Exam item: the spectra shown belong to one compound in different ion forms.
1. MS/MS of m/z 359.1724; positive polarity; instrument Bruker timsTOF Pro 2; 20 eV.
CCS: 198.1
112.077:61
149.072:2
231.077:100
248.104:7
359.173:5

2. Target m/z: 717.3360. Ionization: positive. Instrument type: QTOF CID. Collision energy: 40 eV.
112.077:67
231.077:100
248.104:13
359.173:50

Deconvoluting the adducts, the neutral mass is 358.1651 from 359.1724 as [M+H]+, 358.1644 from 717.3360 as [2M+H]+.
Q: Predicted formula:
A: C18H22N4O4
Q: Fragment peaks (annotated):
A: from the [2M+H]+ precursor, 248.104 C12H14N3O3+; 231.077 C12H11N2O3+; 112.077 C6H10NO+
Q: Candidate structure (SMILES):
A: CCc1nc(COc2ccc(C(=O)NC3CCN(C)C(=O)C3)cc2)no1
